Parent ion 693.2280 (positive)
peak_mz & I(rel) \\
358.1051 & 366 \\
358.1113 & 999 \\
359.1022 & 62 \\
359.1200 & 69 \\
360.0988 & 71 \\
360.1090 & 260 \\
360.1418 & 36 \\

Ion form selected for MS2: [2M+Na]+. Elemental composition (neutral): C17H19ClFN3O. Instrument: Bruker timsTOF Pro 2. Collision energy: 40 eV. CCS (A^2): 242.2.
